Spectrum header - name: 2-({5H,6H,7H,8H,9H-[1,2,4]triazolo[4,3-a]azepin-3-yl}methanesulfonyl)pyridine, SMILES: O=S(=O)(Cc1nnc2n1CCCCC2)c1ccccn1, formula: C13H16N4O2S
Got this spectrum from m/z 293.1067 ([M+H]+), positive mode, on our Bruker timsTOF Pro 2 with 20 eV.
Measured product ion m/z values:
> 30 %:
229.1454	293.1073 [C13H17N4O2S+]
5–30 %:
150.1031 [C8H12N3+]	151.1109
≤ 5 %:
166.0982
Collision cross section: 162.1
